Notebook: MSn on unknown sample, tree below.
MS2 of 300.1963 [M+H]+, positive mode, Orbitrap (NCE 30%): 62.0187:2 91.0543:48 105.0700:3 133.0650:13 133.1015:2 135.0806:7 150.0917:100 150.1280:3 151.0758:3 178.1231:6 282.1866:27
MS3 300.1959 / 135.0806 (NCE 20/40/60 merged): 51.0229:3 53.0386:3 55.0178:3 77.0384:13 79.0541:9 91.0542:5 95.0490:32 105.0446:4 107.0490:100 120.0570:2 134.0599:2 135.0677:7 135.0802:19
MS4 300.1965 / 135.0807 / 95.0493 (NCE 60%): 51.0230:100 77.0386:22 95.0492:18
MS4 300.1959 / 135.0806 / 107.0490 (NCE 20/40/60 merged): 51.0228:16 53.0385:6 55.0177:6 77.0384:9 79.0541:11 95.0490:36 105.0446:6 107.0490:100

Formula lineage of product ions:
C19H26NO2+, minus C10H15NO gives C9H11O+, minus C3H4 gives C6H7O+
C19H26NO2+, minus C10H15NO gives C9H11O+, minus C2H4 gives C7H7O+
Formula	C19H25NO2
Smiles	CC(CCc1ccccc1)NC(C)C(O)c1ccc(O)cc1
Name	Lopac-N-153
